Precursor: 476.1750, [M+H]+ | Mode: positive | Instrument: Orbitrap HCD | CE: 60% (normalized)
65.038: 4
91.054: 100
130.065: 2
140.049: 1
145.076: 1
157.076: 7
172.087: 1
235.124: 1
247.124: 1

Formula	C25H25N5O3S
Precursor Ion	C25H26N5O3S+
Fragments	157.076 C10H9N2+; 91.054 C7H7+
Diagnostic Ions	91.054 = benzyl/tropylium
Smiles	NS(=O)(=O)c1cccc(CNC(=O)NCc2cn(Cc3ccccc3)nc2-c2ccccc2)c1
